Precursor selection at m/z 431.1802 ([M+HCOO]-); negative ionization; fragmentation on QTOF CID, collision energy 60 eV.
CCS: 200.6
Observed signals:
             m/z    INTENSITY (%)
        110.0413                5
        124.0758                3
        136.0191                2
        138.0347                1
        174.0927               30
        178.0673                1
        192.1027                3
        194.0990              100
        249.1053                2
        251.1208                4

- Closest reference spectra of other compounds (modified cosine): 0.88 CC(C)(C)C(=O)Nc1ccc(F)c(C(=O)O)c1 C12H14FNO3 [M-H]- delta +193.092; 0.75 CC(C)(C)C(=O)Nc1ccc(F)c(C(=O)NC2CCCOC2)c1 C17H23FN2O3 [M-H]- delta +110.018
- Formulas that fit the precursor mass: C19H25F3N2O3 (+0.7 ppm), C22H27FN2OS (-2.1 ppm), C20H32FO2PS (-6.4 ppm); 87 CHNOPSFCl formulas within 10 ppm
- Predicted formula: C19H25F3N2O3
- Report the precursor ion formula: C20H26F3N2O5-
- What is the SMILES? CC(C)(C)C(=O)Nc1ccc(F)c(C(=O)NCC2(O)CCC(F)(F)CC2)c1
